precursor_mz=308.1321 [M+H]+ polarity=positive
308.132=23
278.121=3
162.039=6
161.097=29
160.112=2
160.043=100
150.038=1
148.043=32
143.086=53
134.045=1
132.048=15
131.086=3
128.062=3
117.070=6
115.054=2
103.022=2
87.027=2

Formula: C16H21NO3S
Rdbe: 7
Name: 3-hydroxy-N-{[(2R,3S)-2-phenyloxolan-3-yl]methyl}thiolane-3-carboxamide
Smiles: O=C(NCC1CCOC1c1ccccc1)C1(O)CCSC1
Instrument: Bruker timsTOF Pro 2
Collision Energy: 20 eV
Ccs: 172.2
